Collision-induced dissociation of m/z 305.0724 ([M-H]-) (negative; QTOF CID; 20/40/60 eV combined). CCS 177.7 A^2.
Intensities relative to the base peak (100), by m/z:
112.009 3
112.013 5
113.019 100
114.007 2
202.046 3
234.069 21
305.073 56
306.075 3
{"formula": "C13H14N4O3S", "smiles": "COc1ncccc1CNC(=O)C(=O)Nc1nc(C)cs1"}
